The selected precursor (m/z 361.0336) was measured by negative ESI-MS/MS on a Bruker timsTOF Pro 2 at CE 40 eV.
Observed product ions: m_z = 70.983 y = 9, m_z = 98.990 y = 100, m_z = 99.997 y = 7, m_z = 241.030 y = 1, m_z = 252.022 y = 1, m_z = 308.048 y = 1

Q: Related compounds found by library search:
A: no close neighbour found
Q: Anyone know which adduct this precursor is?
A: [M-H]-
Q: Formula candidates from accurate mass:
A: C16H12ClFN4OS (+1.2 ppm), C10H16F2N2O6S2 (-2.5 ppm), C13H18ClF3O2S2 (+5.5 ppm), C17H7FN6OS (+6.3 ppm); 162 CHNOPSFCl formulas within 10 ppm
Q: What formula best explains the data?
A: C16H12ClFN4OS
Q: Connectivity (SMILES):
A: O=C(Nc1cc(Cl)ccc1F)c1ccc(CSc2nnc[nH]2)cc1
